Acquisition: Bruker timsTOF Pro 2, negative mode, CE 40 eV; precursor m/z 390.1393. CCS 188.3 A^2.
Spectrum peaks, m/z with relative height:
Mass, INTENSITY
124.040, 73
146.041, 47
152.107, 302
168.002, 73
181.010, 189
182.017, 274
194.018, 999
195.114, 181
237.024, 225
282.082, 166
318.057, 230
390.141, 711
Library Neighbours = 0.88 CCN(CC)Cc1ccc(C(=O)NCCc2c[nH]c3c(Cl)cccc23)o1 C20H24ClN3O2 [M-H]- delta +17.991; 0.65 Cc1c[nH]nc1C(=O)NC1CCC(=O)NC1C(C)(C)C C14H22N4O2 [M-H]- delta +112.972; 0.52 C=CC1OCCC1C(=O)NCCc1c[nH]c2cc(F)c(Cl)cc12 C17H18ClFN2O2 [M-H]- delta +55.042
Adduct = [M-H]-
Formula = C20H23ClFN3O2
Smiles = CCN(CC)Cc1ccc(C(=O)NCCc2c[nH]c3cc(F)c(Cl)cc23)o1
